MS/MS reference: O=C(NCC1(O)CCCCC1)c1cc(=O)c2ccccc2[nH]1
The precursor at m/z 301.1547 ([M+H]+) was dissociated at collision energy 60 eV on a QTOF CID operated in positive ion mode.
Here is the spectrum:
# m/e	height [%]
67.055	8.5
77.039	3.0
79.054	2.2
89.039	31.6
93.070	5.3
95.086	9.3
116.050	57.7
144.045	100.0
